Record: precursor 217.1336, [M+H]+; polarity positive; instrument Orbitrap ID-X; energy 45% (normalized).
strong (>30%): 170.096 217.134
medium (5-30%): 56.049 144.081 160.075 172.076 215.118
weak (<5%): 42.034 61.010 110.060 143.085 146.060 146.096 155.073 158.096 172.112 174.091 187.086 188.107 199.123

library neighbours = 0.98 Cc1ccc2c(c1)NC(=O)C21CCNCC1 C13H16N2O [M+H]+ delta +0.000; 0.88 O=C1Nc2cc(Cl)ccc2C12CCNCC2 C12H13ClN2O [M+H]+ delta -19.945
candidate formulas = C13H16N2O (+0.3 ppm)
formula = C13H16N2O
fragments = 172.076 C11H10NO+, 170.096 C12H12N+, 160.075 C10H10NO+, 144.081 C10H10N+, 56.049 C3H6N+
smiles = c1c(C)ccc2c1C1(CCNCC1)C(=O)N2
